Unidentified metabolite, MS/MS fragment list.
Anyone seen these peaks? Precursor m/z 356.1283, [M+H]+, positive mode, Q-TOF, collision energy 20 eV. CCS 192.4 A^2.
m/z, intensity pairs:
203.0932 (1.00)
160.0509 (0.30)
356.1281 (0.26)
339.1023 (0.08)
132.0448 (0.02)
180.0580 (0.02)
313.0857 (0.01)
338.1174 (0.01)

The [M+H]+ assignment implies a neutral mass of 356.1283 - 1.0073 = 355.1210 Da.
formula_candidates=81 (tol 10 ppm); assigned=C18H18ClN5O; error=+2.9 ppm; rdbe=12
Breaking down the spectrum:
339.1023 C18H16ClN4O+, loss of ammonia (H3N)
203.0932 C10H11N4O+, loss of C8H8ClN
160.0509 C8H6N3O+, loss of C10H13ClN2
Portions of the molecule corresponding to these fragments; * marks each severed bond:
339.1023 *CCN(C(=O)c1ccc2nnn(C)c2c1)C(C*)c1cccc(Cl)c1
203.0932 *CCN(*)C(=O)c1ccc2nnn(C)c2c1
160.0509 *C(=O)c1ccc2nnn(C)c2c1
Compound: c1cc2nnn(C)c2cc1C(=O)N1CCNCC1c1cccc(Cl)c1; Formula: C18H18ClN5O
